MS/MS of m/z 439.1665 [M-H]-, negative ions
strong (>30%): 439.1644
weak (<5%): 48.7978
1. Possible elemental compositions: C27H24N2O4 (+0.4 ppm), C19H28N4O6S (+1.9 ppm), C26H29ClO4 (-3.8 ppm), C17H22F6N6O (-4.9 ppm); 105 CHNOPSFCl formulas within 5 ppm
2. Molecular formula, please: C27H24N2O4
3. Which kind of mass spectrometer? Orbitrap ID-X
4. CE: NCE 20
